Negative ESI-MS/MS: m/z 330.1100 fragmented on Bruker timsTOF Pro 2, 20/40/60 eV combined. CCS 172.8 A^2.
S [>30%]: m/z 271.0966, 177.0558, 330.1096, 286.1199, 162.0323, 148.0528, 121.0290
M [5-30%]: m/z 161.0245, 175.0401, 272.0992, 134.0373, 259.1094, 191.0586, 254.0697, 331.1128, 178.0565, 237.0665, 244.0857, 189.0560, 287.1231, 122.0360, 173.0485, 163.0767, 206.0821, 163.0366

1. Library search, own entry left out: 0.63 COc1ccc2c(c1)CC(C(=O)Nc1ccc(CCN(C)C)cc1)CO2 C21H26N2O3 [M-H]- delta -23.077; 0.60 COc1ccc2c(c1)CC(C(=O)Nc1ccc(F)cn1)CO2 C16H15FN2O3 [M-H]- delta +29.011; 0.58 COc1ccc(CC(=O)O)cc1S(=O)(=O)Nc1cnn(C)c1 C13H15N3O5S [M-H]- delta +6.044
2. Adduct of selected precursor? [M-H]-
3. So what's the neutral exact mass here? 331.1168
4. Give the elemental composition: C16H17N3O5
5. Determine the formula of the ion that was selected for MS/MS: C16H16N3O5-
6. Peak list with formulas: 286.1199 C15H16N3O3-, 177.0558 C10H9O3-, 162.0323 C7H4N3O2-
7. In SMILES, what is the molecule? COc1ccc2c(c1)CC(C(=O)Nc1cnn(CC(=O)O)c1)CO2
